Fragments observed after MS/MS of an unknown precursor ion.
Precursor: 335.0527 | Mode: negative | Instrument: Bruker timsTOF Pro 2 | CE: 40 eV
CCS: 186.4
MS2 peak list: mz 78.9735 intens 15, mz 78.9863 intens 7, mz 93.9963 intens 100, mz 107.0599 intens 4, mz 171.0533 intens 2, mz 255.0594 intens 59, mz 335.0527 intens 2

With [M-H]- as the ion type, we get M = 335.0527 + 1.0073 = 336.0600.
Against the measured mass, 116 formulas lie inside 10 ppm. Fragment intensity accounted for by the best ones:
C11H12F3N4O3P +0.2 ppm, 100%
C15H16N2O3S2 -0.8 ppm, 100%
C9H15F3N2O6S -0.9 ppm, 100%
Equal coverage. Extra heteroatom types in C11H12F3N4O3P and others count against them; C15H16N2O3S2 stands (-0.8 ppm, RDBE 9).
Sub-formulas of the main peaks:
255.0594 C14H11N2OS-, loss of CH4O2S
93.9963 CH4NO2S-, loss of C14H11NOS
78.9863 CH3O2S-, loss of C14H12N2OS
78.9735 HNO2S-, loss of C15H14NOS
Parts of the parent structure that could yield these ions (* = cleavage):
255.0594 *N1CCc2c(cccc2NC(=O)c2ccsc2)C1
93.9963 *N(*)S(C)(=O)=O
78.9863 *S(C)(=O)=O
Result: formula C15H16N2O3S2, SMILES c1(NC(=O)c2ccsc2)cccc2c1CCN(S(C)(=O)=O)C2
